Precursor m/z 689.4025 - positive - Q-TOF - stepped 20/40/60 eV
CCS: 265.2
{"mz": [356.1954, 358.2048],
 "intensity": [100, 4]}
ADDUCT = [2M+Na]+
NEUTRAL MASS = 333.2052
FORMULA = C18H27N3O3
